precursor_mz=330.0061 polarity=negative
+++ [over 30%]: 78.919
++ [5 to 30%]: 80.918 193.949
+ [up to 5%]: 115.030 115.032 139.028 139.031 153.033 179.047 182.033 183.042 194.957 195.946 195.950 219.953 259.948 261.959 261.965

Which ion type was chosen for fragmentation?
[M-H]-
neutral_monoisotopic_mass:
331.0132
Molecular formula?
C12H12BrF2N3O
Identify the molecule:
6-bromo-N-(2,2-difluoroethyl)-N-ethyl-1H-1,3-benzodiazole-4-carboxamide
Which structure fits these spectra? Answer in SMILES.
CCN(CC(F)F)C(=O)c1cc(Br)cc2[nH]cnc12
MS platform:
Bruker timsTOF Pro 2
Collision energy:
60 eV
Collision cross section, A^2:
159.0
